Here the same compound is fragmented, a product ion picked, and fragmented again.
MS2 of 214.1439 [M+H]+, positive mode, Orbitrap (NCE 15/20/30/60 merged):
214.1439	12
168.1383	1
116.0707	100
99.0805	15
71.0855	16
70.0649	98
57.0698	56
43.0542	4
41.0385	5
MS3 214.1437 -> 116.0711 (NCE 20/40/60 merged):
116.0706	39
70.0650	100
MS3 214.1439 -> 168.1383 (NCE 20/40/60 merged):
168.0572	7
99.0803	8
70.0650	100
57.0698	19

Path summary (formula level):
C11H20NO3+ -(C6H10O)-> C5H10NO2+
C11H20NO3+ -(CH2O2)-> C10H18NO+
Q: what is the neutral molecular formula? C11H19NO3
Q: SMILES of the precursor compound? CC(C)(C)CC(=O)N1CCCC1C(=O)O
